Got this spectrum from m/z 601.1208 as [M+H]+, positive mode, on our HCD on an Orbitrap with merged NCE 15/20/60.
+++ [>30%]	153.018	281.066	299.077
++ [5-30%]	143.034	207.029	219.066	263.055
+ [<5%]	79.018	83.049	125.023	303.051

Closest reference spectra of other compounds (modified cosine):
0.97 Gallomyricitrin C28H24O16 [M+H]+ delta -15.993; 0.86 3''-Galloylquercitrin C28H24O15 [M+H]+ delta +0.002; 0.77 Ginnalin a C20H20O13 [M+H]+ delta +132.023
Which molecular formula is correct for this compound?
C28H24O15
Annotated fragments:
299.077 C13H15O8+, 281.066 C13H13O7+, 153.018 C7H5O4+
Biosynthesis-based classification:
Shikimates and Phenylpropanoids; Flavonoids; Flavonols
In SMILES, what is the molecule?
CC1OC(Oc2c(-c3ccc(O)c(O)c3)oc3cc(O)cc(O)c3c2=O)C(OC(=O)c2cc(O)c(O)c(O)c2)C(O)C1O
Compound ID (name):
2''-O-Galloylquercitrin
Predominant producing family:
Polygonaceae
